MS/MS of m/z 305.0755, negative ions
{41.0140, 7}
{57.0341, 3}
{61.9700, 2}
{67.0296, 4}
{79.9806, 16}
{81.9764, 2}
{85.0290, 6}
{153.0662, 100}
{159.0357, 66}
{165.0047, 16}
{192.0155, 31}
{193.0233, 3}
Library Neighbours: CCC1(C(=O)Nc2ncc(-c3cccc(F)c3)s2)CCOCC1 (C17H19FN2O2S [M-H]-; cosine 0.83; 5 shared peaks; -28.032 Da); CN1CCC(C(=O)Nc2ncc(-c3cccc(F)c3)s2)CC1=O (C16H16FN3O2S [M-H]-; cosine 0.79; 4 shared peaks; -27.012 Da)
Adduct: [M-H]-
Candidate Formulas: C8H18ClF2N4O2P (+1.2 ppm), C12H19ClF4S (-1.4 ppm), C10H18N4O3S2 (+2.4 ppm), C15H15FN2O2S (-3.4 ppm), C15H12F2N2O3 (+3.8 ppm); 26 CHNOPSFCl formulas within 5 ppm
Formula: C15H15FN2O2S
Rdbe: 9
Smiles: CC1OCCC1C(=O)Nc1ncc(-c2ccc(F)cc2)s1
Instrument: Orbitrap ID-X
Collision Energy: NCE 60
